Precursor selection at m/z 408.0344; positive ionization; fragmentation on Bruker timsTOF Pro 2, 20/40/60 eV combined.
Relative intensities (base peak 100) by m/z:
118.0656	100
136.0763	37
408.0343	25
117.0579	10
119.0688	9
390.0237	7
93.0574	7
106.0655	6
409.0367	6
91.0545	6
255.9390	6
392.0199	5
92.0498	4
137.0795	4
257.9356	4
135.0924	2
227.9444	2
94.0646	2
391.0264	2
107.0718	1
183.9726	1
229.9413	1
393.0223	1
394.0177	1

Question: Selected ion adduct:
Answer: [M+H]+
Question: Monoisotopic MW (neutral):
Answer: 407.0262
Question: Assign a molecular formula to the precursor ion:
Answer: C18H16Cl2N3O2S+
Question: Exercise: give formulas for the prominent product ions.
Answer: 390.0237 C18H14Cl2N3OS+, 255.9390 C10H4Cl2NOS+, 136.0763 C8H10NO+, 118.0656 C8H8N+, 117.0579 C8H7N+, 106.0655 C7H8N+, 93.0574 C6H7N+, 91.0545 C7H7+
Question: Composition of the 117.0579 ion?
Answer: C8H7N+
Question: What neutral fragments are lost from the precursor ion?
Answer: H2O (water) to 390.0237
Question: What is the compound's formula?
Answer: C18H15Cl2N3O2S
Question: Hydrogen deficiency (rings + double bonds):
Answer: 12
Question: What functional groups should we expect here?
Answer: amide; alcohol; benzene ring; pyridine; thiazole; aryl chloride
Question: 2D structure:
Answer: c1ccc(CC(CO)NC(=O)c2csc(-c3ccc(Cl)c(Cl)c3)n2)nc1
Question: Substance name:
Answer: 2-(3,4-dichlorophenyl)-N-[1-hydroxy-3-(pyridin-2-yl)propan-2-yl]-1,3-thiazole-4-carboxamide
